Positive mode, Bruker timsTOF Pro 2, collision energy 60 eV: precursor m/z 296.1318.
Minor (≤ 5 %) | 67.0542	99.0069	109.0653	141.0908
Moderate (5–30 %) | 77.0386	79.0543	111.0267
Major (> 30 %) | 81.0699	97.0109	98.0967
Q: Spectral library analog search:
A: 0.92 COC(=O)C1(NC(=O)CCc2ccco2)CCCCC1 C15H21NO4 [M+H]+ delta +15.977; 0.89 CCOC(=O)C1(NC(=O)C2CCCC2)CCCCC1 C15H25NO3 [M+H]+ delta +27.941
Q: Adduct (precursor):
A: [M+H]+
Q: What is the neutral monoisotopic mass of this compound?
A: 295.1242
Q: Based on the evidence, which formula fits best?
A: C15H21NO3S
Q: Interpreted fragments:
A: 98.0967 C6H12N+; 97.0109 C5H5S+; 81.0699 C6H9+
Q: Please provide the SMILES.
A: COC(=O)C1(NC(=O)CCc2ccsc2)CCCCC1
